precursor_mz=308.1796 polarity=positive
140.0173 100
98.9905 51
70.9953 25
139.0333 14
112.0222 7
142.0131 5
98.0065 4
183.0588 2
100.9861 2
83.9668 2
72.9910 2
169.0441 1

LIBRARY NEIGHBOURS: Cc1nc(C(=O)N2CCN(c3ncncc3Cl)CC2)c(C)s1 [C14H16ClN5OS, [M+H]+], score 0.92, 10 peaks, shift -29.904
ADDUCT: [M+H]+
NEUTRAL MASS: 307.1718
FORMULA: C16H25N3OS
FRAGMENTS: 140.0173 C6H6NOS+; 139.0333 C6H7N2S+; 112.0222 C5H6NS+; 98.0065 C4H4NS+
SMILES: Cc1nc(C(=O)N2CCCN(C3CCCC3)CC2)c(C)s1
INSTRUMENT: Bruker timsTOF Pro 2
COLLISION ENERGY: 60 eV
CCS: 170.1
